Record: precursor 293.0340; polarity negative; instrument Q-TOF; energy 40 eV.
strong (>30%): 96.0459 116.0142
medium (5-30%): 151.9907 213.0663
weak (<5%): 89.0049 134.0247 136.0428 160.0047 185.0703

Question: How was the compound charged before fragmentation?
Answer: [M-H]-
Question: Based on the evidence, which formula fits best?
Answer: C13H11ClN2O4
Question: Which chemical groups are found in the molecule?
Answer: carboxylic acid, amide, benzene ring, aryl chloride
Question: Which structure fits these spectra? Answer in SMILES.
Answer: Cc1nc(C)c(C(=O)Nc2ccc(C(=O)O)c(Cl)c2)o1
